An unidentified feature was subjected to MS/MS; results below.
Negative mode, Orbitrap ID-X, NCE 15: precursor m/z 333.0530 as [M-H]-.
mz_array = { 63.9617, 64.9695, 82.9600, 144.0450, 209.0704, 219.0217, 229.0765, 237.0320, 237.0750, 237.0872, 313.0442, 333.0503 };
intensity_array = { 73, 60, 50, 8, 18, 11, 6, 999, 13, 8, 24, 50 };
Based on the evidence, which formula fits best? C13H13F3N2O3S. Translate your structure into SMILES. O=S(=O)(CCC(F)(F)F)NCc1cncc(-c2ccco2)c1.
